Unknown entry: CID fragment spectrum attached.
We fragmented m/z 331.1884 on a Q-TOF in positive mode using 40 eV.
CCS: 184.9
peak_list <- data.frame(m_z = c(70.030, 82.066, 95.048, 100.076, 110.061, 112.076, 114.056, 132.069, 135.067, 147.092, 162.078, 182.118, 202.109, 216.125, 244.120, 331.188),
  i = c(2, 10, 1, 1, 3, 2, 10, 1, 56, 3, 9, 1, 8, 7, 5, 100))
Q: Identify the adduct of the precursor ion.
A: [M+H]+
Q: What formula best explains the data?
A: C16H22N6O2
Q: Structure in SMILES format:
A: CC1CN(c2ccc3nc(C)nn3n2)CC1C(=O)N1CCOCC1
